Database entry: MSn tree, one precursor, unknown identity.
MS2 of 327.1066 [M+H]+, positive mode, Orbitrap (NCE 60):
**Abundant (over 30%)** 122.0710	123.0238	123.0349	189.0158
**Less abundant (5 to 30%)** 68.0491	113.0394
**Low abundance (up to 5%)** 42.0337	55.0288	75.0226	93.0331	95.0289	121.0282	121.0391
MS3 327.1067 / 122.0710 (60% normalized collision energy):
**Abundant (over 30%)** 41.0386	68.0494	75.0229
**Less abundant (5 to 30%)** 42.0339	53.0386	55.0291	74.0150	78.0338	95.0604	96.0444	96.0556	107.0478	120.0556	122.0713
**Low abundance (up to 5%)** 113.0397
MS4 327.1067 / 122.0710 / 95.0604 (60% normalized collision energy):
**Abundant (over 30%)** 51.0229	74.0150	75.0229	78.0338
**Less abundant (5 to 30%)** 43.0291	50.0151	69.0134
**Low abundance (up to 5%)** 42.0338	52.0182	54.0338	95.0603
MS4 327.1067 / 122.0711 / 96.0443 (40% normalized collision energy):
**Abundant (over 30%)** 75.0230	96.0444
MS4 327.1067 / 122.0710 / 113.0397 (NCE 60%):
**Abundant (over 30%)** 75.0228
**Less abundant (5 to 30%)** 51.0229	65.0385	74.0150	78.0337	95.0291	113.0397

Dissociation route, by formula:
C14H14F3N4O2+, minus C8H6F3NO2 gives C6H8N3+, minus CHN gives C5H7N2+
Question: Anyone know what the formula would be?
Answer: C14H13F3N4O2
Question: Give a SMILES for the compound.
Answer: n12ncnc1C(NC(=O)c1ccccc1OC(F)(F)F)CCC2
